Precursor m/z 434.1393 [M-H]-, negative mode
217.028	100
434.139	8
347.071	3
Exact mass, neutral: 435.1464
Anyone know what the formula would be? C20H25N3O6S
Peak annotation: 217.028 C7H9N2O4S-
Please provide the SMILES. Cc1oc(C)c(S(N)(=O)=O)c1C(=O)NCC(C(=O)N1CCOCC1)c1ccccc1
Instrument: Orbitrap ID-X
Which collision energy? NCE 20
